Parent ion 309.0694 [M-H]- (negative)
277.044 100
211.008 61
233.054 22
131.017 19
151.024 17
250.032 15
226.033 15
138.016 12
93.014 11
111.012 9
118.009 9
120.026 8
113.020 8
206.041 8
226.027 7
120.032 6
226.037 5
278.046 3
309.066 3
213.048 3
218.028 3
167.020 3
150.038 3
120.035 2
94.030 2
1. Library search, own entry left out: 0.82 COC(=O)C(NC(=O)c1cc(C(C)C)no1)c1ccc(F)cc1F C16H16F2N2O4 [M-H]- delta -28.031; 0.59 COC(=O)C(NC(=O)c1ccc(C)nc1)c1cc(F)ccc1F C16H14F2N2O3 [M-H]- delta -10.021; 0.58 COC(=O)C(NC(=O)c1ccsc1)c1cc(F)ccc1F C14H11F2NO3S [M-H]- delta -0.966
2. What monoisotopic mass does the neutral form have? 310.0765
3. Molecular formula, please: C14H12F2N2O4
4. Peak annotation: 277.044 C13H7F2N2O3-, 250.032 C12H6F2NO3-, 233.054 C12H7F2N2O-, 226.033 C10H6F2NO3-, 211.008 C9H3F2NO3-, 151.024 C8H3F2N-, 138.016 C7H2F2N-, 93.014 C6H2F-
5. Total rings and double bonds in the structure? 9
6. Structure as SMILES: COC(=O)C(NC(=O)c1cc(C)no1)c1cc(F)ccc1F
7. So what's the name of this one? methyl 2-(2,5-difluorophenyl)-2-[(3-methyl-1,2-oxazol-5-yl)formamido]acetate
8. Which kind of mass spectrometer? Bruker timsTOF Pro 2
9. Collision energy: stepped 20/40/60 eV
10. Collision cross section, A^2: 171.4
